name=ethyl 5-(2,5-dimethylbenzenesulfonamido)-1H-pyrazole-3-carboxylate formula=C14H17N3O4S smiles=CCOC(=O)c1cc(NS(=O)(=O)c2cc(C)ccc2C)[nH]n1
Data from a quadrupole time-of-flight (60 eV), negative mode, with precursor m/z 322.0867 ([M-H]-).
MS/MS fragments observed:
Abundant [>30%] at m/z 63.963 [O2S-] / 105.071 [C8H9-].
Less abundant [5-30%] at m/z 121.066 / 169.033 [C8H9O2S-].
Low abundance [<5%] at m/z 82.042 [C3H4N3-] / 158.061 / 169.038 / 209.035.
CCS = 177.2
